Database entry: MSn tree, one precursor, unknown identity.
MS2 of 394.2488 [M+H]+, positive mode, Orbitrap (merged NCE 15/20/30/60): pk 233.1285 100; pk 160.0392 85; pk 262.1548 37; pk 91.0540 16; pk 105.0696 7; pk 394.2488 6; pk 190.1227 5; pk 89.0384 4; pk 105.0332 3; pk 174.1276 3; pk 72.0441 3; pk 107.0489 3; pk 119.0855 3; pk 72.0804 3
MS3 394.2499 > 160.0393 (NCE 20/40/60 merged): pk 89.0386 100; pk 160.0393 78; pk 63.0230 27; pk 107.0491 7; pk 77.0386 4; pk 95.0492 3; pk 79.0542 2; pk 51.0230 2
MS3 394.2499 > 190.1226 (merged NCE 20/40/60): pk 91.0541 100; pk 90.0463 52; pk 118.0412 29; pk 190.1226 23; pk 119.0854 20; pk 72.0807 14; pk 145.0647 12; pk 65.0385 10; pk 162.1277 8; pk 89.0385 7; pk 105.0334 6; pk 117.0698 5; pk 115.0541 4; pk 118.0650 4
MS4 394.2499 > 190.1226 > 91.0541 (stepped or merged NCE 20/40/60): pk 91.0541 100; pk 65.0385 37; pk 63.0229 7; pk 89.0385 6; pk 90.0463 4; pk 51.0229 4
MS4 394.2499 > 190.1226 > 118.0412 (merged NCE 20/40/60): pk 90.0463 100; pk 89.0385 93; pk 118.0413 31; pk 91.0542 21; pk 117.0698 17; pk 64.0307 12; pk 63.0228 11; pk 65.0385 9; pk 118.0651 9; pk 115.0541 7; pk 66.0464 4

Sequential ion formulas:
C24H32N3O2+ -(C15H26N2)-> C9H6NO2+
C24H32N3O2+ -(C12H16N2O)-> C12H16NO+ -(C5H9NO)-> C7H7+
C24H32N3O2+ -(C12H16N2O)-> C12H16NO+ -(C4H10N)-> C8H6O+
FORMULA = C24H31N3O2
NAME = N-{[4-(diethylcarbamoyl)phenyl]methyl}-3,3-dimethyl-2-phenylazetidine-1-carboxamide
SMILES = c1ccccc1C1N(C(=O)NCc2ccc(C(=O)N(CC)CC)cc2)CC1(C)C
